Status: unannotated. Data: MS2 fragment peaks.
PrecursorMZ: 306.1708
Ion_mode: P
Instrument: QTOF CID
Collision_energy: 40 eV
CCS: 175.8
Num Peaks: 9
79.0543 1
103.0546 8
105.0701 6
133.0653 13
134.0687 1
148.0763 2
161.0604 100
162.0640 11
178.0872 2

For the [M+H]+ case the neutral comes to 306.1708 - 1.0073 = 305.1635 Da.
10 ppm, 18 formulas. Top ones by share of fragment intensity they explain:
C18H19N5 -1.7 ppm, 11%
C17H23NO4 +2.7 ppm, 91%
C15H20FN5O -5.5 ppm, 21%
m/z 161.0604 fits C17H23NO4 (as C10H9O2+) and rules out C15H20FN5O.
Final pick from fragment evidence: C17H23NO4, at +2.7 ppm, RDBE 7.
Explaining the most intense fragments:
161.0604 C10H9O2+, loss of C7H15NO2
133.0653 C9H9O+, loss of C8H15NO3
105.0701 C8H9+, loss of C9H15NO4
103.0546 C8H7+, loss of C9H17NO4
Fragment-to-structure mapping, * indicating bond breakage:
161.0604 *C(=O)c1ccc2c(c1)CCOC2
133.0653 *c1ccc2c(c1)CCOC2
What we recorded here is 2-{[(3,4-dihydro-1H-2-benzopyran-6-yl)formamido]methyl}-2-ethylbutanoic acid, with formula C17H23NO4 and SMILES CCC(CC)(CNC(=O)c1ccc2c(c1)CCOC2)C(=O)O.
